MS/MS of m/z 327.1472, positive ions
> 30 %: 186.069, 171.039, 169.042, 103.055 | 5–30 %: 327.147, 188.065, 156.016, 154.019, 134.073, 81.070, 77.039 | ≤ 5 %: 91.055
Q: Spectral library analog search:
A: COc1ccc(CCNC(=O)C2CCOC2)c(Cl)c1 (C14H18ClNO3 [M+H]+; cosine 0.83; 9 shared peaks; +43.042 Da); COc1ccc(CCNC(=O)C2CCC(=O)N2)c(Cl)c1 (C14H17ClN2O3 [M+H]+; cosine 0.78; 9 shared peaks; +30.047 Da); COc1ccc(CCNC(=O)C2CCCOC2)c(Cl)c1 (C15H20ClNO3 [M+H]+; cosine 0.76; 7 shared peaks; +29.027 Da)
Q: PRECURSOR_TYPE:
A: [M+H]+
Q: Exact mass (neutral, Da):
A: 326.1397
Q: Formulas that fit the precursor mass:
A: C16H23ClN2O3 (+0.6 ppm), C10H18N10OS (+4.1 ppm), C9H20ClFN8O2 (+5.4 ppm); 44 CHNOPSFCl formulas within 10 ppm
Q: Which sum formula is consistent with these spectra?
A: C16H23ClN2O3
Q: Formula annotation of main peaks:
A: 186.069 C9H13ClNO+, 169.042 C9H10ClO+, 154.019 C8H7ClO+, 103.055 C8H7+, 77.039 C6H5+
Q: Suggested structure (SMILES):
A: COc1ccc(Cl)cc1CCNC(=O)NC1CCC(O)CC1
Q: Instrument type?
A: Bruker timsTOF Pro 2
Q: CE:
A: stepped 20/40/60 eV
Q: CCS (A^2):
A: 179.5
